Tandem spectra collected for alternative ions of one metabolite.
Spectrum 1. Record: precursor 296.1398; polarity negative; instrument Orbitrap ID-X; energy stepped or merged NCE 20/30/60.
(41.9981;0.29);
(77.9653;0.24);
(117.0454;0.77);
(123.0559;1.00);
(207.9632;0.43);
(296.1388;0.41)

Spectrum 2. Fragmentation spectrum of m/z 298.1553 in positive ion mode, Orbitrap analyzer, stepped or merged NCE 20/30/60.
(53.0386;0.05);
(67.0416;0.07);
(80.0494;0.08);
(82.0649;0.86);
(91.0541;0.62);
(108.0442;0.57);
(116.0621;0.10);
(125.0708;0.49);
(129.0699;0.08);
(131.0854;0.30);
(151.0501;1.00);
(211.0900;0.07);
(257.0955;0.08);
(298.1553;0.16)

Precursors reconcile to 297.1471 from 296.1398 as [M-H]-; 297.1480 from 298.1553 as [M+H]+.
Formula: C17H19N3O2
Fragments: from the [M-H]- precursor, 123.0559 C6H7N2O-, 117.0454 C7H5N2-, 41.9981 CNO-
Smiles: Cn1cc(C(N)=O)cc1C(=O)NCC1CC1c1ccccc1
